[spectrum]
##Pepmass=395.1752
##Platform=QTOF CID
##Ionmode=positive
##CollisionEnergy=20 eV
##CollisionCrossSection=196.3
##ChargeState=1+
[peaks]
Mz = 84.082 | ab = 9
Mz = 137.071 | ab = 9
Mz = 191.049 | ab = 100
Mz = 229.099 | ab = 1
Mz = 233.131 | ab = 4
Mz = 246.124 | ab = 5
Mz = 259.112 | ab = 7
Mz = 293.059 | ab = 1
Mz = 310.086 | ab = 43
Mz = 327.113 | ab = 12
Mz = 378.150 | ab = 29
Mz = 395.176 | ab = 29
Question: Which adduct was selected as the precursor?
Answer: [M+H]+
Question: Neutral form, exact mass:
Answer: 394.1675
Question: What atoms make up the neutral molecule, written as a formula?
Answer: C18H26N4O4S
Question: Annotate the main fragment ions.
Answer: 378.150 C18H24N3O4S+; 327.113 C13H19N4O4S+; 310.086 C13H16N3O4S+
Question: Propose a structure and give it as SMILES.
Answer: NC(=O)c1cccc(NC(=O)N2CCCC(S(=O)(=O)NC3CCCC3)C2)c1
